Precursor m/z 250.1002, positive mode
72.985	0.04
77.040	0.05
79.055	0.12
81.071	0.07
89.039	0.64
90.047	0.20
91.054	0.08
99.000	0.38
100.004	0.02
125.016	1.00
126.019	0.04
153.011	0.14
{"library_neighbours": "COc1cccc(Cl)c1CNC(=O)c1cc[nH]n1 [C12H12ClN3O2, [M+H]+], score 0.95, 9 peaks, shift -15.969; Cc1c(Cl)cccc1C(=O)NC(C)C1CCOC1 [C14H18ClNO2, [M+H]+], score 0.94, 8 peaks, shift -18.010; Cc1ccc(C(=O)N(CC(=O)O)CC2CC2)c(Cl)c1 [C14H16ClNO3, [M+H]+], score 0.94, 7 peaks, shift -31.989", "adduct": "[M+H-H2O]+", "candidate_formulas": "C11H19ClFNO3 (-1.0 ppm), C14H18ClNO2 (+3.3 ppm), C7H15ClFN7O (+9.1 ppm); 21 CHNOPSFCl formulas within 10 ppm", "formula": "C14H18ClNO2", "fragments": "153.011 C8H6ClO+; 125.016 C7H6Cl+; 91.054 C7H7+; 89.039 C7H5+; 79.055 C6H7+", "smiles": "Cc1cccc(C(=O)NCC2(O)CCCC2)c1Cl", "instrument": "Bruker timsTOF Pro 2", "collision_energy": "60 eV", "ccs": "156.8"}
